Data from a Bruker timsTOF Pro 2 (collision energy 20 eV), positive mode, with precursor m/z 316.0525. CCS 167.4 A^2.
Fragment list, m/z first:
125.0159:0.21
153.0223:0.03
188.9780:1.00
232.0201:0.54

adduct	[M+H]+
neutral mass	315.0444
fragments	232.0201 C9H11ClNO2S+; 188.9780 C7H6ClO2S+; 125.0159 C7H6Cl+
formula	C12H14ClN3O3S
smiles	Cc1nc(CN(C)S(=O)(=O)c2ccc(Cl)cc2C)no1
